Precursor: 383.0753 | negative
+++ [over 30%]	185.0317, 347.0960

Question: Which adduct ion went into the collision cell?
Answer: [M+Cl]-
Question: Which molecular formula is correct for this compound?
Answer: C14H11F3N8
Question: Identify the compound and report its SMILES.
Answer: FC(F)(F)c1nc2ccccc2n1CCNc1ccc2nnnn2n1
Question: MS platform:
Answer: Orbitrap ID-X
Question: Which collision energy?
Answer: NCE 15
